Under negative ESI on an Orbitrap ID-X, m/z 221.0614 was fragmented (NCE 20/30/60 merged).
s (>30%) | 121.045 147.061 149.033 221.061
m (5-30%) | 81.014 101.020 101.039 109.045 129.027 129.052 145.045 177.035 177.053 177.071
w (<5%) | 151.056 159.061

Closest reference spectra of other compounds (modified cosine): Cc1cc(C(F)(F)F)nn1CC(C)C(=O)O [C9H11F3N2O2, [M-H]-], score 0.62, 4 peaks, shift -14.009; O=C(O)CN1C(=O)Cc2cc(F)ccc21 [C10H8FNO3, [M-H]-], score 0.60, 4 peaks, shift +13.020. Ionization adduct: [M-H]-. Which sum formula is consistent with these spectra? C12H11FO3. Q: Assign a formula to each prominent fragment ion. 177.071 C11H10FO-, 177.035 C10H6FO2-, 159.061 C11H8F-, 147.061 C10H8F-, 145.045 C10H6F-, 121.045 C8H6F-, 109.045 C7H6F-, 101.039 C8H5-. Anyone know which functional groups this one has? carboxylic acid, benzene ring, aryl fluoride. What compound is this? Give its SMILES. O=C(O)C1C2CC1(c1cccc(F)c1)CO2.
